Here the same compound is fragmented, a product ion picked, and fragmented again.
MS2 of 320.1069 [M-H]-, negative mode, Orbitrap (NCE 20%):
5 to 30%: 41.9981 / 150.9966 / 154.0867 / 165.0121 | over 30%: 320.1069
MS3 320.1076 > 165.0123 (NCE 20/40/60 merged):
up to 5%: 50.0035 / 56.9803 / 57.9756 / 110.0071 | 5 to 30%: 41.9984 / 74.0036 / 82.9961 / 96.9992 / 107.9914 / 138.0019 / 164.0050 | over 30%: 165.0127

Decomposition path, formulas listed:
C15H18N3O3S- -(C8H13NO2)-> C7H5N2OS-
1. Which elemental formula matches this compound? C15H19N3O3S
2. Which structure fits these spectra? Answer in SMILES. O=C(Cn1cnc2sccc2c1=O)NCC1(O)CCCCC1
